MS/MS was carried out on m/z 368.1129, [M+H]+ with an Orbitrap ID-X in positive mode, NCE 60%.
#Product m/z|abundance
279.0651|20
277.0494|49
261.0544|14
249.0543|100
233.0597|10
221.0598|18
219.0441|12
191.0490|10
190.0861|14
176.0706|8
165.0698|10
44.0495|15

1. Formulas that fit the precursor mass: C10H21ClF3N5O2S (-0.1 ppm), C20H17NO6 (+0.1 ppm), C13H23ClFN5S2 (-3.1 ppm), C21H18FNO2S (+3.8 ppm), C12H15FN9O2P (-3.8 ppm); 56 CHNOPSFCl formulas within 5 ppm
2. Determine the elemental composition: C20H17NO6
3. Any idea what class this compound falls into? Alkaloids and derivatives > Phthalide isoquinolines
4. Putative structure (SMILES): CN1CCc2cc3c(cc2C1C1OC(=O)c2c1ccc1c2OCO1)OCO3
5. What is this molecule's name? bicuculline
6. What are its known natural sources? Fumaria parviflora, Fumaria vaillantii and others
